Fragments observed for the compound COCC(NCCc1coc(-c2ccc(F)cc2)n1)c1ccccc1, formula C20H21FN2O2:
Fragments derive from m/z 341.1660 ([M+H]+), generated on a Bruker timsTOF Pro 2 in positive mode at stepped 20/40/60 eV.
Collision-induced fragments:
mz  Rel. Int.
77.039  269
79.055  43
91.055  126
93.070  43
95.029  38
103.055  999
105.070  327
107.086  22
115.055  128
117.070  159
120.057  31
122.040  25
123.024  254
132.081  38
135.081  960
164.108  436
178.067  525
207.094  170
309.141  61
341.167  331
CCS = 179.0
